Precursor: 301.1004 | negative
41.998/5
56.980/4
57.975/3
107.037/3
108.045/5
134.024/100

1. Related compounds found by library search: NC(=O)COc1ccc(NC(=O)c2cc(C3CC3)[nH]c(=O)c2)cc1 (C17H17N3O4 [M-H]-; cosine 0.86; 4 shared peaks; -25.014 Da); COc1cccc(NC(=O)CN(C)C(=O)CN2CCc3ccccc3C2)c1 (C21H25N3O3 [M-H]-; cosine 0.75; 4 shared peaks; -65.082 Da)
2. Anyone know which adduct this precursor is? [M-H]-
3. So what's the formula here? C16H18N2O2S
4. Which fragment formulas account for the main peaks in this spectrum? 134.024 C7H4NO2-, 108.045 C6H6NO-, 41.998 CNO-
5. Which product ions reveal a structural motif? 41.998 = cyanate
6. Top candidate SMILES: O=C(Nc1cccc(OCc2cscn2)c1)C1CCCC1
7. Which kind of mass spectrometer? Orbitrap ID-X
8. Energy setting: NCE 60
